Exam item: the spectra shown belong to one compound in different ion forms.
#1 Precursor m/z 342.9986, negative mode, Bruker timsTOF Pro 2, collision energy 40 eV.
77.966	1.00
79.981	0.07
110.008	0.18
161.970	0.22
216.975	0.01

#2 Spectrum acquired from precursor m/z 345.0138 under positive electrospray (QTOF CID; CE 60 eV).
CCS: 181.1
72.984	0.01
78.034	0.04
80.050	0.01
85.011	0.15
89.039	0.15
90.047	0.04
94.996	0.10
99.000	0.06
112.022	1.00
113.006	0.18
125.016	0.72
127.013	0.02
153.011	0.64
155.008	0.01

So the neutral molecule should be 344.0059 from 342.9986 as [M-H]-; 344.0065 from 345.0138 as [M+H]+.
Give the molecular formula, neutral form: C13H13ClN2O3S2. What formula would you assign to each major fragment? from the [M+H]+ precursor, 153.011 C8H6ClO+; 125.016 C7H6Cl+; 112.022 C5H6NS+; 89.039 C7H5+; 85.011 C4H5S+. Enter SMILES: Cc1ccc(C(=O)NCc2ccc(S(N)(=O)=O)s2)c(Cl)c1.
